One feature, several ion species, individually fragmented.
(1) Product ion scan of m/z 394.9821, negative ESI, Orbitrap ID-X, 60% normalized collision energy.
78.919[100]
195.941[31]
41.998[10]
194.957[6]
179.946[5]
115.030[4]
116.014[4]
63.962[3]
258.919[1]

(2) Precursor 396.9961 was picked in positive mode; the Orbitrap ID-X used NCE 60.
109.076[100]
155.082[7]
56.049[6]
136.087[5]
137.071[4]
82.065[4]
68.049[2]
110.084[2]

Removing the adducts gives 395.9894 from 394.9821 as [M-H]-; 395.9888 from 396.9961 as [M+H]+.
Q: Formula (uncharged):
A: C14H13BrN4O3S
Q: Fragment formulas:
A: from the [M+H]+ precursor, 137.071 C7H9N2O+; 136.087 C7H10N3+; 109.076 C6H9N2+
Q: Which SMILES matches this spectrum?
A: Cc1c(CC(=O)NS(=O)(=O)c2cc(Br)cc(C#N)c2)cnn1C
